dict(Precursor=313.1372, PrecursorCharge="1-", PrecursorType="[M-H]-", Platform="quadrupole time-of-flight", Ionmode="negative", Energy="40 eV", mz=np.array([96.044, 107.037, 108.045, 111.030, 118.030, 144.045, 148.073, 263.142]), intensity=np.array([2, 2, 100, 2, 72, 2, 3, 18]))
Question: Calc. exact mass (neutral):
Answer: 314.1442
Question: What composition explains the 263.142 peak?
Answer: C14H19N2O3-
Question: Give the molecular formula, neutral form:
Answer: C15H20F2N2O3
Question: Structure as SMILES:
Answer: CC1CN(C(C)C(=O)Nc2ccccc2OC(F)F)CC1O
Question: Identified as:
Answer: N-[2-(difluoromethoxy)phenyl]-2-(3-hydroxy-4-methylpyrrolidin-1-yl)propanamide
